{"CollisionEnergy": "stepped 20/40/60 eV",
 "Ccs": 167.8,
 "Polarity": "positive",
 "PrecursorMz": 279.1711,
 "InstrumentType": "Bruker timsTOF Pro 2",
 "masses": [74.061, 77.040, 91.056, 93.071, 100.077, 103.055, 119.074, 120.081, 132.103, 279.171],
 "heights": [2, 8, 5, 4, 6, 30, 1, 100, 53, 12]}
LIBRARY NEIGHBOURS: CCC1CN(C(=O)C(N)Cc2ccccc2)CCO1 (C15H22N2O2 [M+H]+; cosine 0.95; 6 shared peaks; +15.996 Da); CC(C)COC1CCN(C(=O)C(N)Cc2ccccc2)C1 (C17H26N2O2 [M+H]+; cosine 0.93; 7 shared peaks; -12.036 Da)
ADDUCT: [M+H]+
NEUTRAL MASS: 278.1630
FORMULA: C15H22N2O3
PRECURSOR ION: C15H23N2O3+
FRAGMENTS: 132.103 C6H14NO2+, 120.081 C8H10N+, 103.055 C8H7+
DIAGNOSTIC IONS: 120.081 = phenylalanine immonium; 100.077 = methylene-morpholinium; 91.056 = benzyl/tropylium; 77.040 = phenyl
SMILES: COCC1CN(C(=O)C(N)Cc2ccccc2)CCO1
